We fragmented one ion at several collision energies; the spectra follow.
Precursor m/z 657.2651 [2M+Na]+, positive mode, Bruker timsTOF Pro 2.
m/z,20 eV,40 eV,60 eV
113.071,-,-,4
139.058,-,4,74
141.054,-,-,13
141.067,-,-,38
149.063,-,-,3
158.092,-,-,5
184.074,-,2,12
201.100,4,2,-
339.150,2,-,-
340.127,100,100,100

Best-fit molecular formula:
C16H19N3O4
Write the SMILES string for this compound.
CCOc1cccc(C(=O)N2CCOCC2c2nnc(C)o2)c1
Compound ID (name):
4-(3-ethoxybenzoyl)-3-(5-methyl-1,3,4-oxadiazol-2-yl)morpholine
